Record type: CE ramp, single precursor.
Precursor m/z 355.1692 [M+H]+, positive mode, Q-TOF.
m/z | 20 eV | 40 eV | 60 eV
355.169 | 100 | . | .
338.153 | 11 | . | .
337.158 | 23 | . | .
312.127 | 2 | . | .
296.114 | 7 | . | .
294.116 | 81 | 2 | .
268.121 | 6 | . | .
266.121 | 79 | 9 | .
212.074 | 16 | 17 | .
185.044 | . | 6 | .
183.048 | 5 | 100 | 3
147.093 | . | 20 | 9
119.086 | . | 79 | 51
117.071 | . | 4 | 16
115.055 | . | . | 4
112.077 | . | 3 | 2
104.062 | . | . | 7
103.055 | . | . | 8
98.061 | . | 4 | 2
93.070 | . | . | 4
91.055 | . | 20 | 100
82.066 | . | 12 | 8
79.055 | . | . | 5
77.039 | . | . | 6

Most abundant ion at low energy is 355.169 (C17H27N2O4S+); at high energy it is 91.055 (C7H7+).
Q: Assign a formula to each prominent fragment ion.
337.158 C17H25N2O3S+, 294.116 C15H20NO3S+, 266.121 C14H20NO2S+, 212.074 C10H14NO2S+, 183.048 C9H11O2S+, 119.086 C9H11+, 117.071 C9H9+, 91.055 C7H7+
Which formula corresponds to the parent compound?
C17H26N2O4S
Structure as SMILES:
N(CCO)C(=O)C1CCN(S(=O)(=O)c2ccc(C(C)C)cc2)CC1
